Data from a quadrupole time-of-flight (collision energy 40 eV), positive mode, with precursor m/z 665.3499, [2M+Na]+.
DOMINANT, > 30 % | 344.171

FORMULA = C15H23N5O3
RDBE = 7
